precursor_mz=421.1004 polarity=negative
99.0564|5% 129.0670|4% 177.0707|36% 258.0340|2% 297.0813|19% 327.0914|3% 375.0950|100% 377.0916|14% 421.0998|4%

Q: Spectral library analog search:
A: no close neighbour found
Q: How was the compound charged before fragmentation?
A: [M+HCOO]-
Q: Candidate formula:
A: C16H22ClFN2O3S
Q: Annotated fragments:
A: 375.0950 C16H21ClFN2O3S-; 327.0914 C15H17ClFN2O3-; 297.0813 C14H15ClFN2O2-; 129.0670 C5H9N2O2-; 99.0564 C4H7N2O-
Q: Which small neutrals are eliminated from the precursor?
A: CH2O2 (formic acid from the adduct) to 375.0950
Q: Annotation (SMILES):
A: CSCC(CCO)NC(=O)NC1CCOC1c1ccc(Cl)c(F)c1
Q: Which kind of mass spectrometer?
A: Bruker timsTOF Pro 2
Q: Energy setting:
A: 20 eV
Q: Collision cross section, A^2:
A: 196.4
